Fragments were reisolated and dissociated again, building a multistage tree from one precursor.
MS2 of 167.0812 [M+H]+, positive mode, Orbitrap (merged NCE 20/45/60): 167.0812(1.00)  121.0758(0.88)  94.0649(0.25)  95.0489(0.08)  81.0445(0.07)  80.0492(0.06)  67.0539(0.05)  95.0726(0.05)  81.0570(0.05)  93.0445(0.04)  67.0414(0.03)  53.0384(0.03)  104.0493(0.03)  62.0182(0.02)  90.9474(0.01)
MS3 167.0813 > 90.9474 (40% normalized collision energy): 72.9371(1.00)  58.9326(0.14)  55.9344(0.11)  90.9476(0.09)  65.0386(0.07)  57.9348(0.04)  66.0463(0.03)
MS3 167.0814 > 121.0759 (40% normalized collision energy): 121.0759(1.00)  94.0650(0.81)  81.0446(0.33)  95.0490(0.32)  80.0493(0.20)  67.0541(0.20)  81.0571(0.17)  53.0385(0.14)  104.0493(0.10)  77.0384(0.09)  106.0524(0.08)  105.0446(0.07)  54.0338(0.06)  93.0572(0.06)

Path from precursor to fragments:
C8H11N2O2+ -(CH2O2)-> C7H9N2+
Q: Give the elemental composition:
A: C8H10N2O2
Q: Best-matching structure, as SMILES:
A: O=C(O)C1CCCc2[nH]ncc21
